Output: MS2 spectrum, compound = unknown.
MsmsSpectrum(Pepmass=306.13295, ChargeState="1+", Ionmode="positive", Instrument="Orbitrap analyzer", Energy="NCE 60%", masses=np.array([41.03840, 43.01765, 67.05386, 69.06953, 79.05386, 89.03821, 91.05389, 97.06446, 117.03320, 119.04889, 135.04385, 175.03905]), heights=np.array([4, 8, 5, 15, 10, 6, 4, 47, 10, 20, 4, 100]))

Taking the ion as [M+H]+, the neutral mass is 306.13295 - 1.0073 = 305.1257 Da.
With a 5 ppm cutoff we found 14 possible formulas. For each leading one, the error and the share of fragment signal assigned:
C10H20N5O4P +1.3 ppm, 96%
C16H19NO5 -2.1 ppm, 100%
C17H20FNOS +2.3 ppm, 56%
C9H16FN7O4 +2.9 ppm, 53%
C9H19N7O3S -4.4 ppm, 96%
The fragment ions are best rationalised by C16H19NO5 (delta -2.1 ppm, RDBE 8).
Sub-formulas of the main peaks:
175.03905 C10H7O3+, loss of C6H13NO2
119.04889 C8H7O+, loss of C8H13NO4
117.03320 C8H5O+, loss of C8H15NO4
97.06446 C6H9O+, loss of C10H11NO4
69.06953 C5H9+, loss of C11H11NO5
Compound: COc1cccc2cc(C(=O)NCC3(O)CCOCC3)oc12; Formula: C16H19NO5
